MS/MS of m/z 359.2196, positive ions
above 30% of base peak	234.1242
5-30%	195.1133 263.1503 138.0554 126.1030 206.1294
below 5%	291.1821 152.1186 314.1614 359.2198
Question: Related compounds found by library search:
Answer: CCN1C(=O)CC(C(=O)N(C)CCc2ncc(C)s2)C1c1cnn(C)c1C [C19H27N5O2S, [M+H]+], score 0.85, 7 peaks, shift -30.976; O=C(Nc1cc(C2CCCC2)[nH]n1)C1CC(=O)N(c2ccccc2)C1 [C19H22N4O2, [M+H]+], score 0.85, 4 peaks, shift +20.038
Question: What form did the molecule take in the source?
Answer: [M+H]+
Question: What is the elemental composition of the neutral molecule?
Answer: C18H26N6O2
Question: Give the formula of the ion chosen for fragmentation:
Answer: C18H27N6O2+
Question: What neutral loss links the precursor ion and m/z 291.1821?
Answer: C3H4N2
Question: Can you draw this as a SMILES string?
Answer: CCN1C(=O)CC(C(=O)N(C)CCn2cccn2)C1c1cnn(C)c1C
Question: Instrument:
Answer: Bruker timsTOF Pro 2
Question: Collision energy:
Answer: 20 eV
Question: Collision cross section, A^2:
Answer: 183.6
